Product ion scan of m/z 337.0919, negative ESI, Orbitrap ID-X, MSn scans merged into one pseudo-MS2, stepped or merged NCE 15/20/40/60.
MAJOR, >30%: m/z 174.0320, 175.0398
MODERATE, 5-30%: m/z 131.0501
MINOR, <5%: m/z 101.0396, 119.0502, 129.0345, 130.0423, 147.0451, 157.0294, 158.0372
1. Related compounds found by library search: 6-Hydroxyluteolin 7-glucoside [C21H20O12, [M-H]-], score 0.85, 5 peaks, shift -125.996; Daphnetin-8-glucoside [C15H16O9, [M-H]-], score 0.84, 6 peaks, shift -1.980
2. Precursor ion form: [M-H]-
3. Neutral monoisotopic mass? 338.1002
4. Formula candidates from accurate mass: C16H18O8 (-2.9 ppm), C11H15N8O3P (-3.8 ppm), C11H20FN4O3PS (+4.1 ppm); 43 CHNOPSFCl formulas within 5 ppm
5. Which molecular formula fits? C16H18O8
6. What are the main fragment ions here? 175.0398 C10H7O3-; 174.0320 C10H6O3-; 131.0501 C9H7O-
7. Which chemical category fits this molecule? Organooxygen compounds / Carbohydrates and carbohydrate conjugates
8. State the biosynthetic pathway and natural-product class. Polyketides; Naphthalenes; Naphthalenes and derivatives
9. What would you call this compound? alpha-Hydrojuglone 4-glucoside
10. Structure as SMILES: OCC1OC(Oc2ccc(O)c3cccc(O)c23)C(O)C(O)C1O
11. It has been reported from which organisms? Juglans regia, Juglans mandshurica
